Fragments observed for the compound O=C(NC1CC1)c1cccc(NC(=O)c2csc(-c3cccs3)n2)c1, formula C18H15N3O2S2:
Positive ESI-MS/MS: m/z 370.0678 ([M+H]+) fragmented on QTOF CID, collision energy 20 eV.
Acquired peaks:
159.092 (2, C10H11N2+), 193.973 (4, C8H4NOS2+), 313.011 (100, C15H9N2O2S2+), 315.008 (10), 370.069 (3, C18H16N3O2S2+)
Ion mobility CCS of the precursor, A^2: 195.0
